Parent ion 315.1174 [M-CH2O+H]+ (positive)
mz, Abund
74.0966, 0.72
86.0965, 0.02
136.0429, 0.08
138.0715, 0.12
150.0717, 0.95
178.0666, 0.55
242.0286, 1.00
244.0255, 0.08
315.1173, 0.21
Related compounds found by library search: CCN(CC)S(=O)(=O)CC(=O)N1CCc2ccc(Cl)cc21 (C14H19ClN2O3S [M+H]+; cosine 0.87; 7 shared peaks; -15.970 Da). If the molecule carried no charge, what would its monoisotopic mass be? 344.1195. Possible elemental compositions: C11H20N8OS2 (+1.6 ppm), C18H20N2O3S (+3.6 ppm), C16H17FN6S (-3.6 ppm); 78 CHNOPSFCl formulas within 10 ppm. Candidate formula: C18H20N2O3S. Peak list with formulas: 242.0286 C13H8NO2S+, 178.0666 C13H8N+, 74.0966 C4H12N+. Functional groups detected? amide, sulfone, tertiary amine, benzene ring. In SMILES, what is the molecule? CN1CCN(C(=O)c2cccc(S(C)(=O)=O)c2)c2ccccc2C1. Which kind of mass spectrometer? Bruker timsTOF Pro 2. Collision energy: 20 eV. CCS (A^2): 169.1.
